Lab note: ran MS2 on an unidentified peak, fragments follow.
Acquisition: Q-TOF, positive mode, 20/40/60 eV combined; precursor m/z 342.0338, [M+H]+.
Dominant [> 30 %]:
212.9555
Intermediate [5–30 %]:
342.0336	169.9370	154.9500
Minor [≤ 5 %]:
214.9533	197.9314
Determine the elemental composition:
C14H16BrNO4
Compound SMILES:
c1cc(C(=O)N2CCC(C)(C(=O)O)C2)c(OC)cc1Br
